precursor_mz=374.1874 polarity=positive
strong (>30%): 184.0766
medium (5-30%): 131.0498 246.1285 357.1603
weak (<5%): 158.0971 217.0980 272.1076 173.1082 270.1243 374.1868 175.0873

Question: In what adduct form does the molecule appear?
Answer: [M+H]+
Question: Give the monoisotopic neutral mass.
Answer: 373.1790
Question: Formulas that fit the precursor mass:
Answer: C17H28ClF4NO (+1.5 ppm), C23H23N3O2 (+2.9 ppm), C15H33ClNO5P (+4.4 ppm), C17H34Cl2FNS (+7.6 ppm), C28H23N (-7.8 ppm); 67 CHNOPSFCl formulas within 10 ppm
Question: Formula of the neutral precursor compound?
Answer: C23H23N3O2
Question: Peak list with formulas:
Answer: 357.1603 C23H21N2O2+; 272.1076 C19H14NO+; 217.0980 C12H13N2O2+; 184.0766 C12H10NO+; 158.0971 C11H12N+; 131.0498 C9H7O+
Question: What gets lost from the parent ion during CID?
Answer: H3N (ammonia) to 357.1603
Question: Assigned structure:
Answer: Cn1c(C(=O)N2CCNC(=O)CC2c2ccccc2)ccc1-c1ccccc1
Question: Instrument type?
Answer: Bruker timsTOF Pro 2
Question: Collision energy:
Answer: 20 eV
Question: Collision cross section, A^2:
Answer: 192.1
